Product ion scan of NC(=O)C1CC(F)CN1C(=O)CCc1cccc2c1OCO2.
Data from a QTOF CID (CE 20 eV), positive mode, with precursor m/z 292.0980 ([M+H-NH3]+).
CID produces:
DOMINANT: 88.0563 [C4H7FN+]
INTERMEDIATE: 135.0449 / 149.0605 / 177.0557 / 264.1027 [C14H15FNO3+]
CCS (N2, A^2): 164.6
